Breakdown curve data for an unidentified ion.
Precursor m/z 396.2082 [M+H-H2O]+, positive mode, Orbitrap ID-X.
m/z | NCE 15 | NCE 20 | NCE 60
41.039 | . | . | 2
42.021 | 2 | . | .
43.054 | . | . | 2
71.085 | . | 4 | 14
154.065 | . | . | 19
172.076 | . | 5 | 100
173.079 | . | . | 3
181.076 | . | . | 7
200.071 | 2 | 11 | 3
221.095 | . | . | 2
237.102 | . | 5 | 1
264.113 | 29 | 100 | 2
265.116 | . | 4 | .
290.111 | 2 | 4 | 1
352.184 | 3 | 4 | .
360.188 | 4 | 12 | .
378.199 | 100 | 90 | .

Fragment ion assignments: 378.199 C21H25BN3O3+; 360.188 C21H23BN3O2+; 264.113 C16H14N3O+; 154.065 C11H8N+; 71.085 C5H11+
Suggest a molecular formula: C21H28BN3O5
Deduced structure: CC(C)CC(NC(=O)C(NC(=O)c1cccc(-c2ccccc2)n1)C(C)O)B(O)O
What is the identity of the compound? Delanzomib
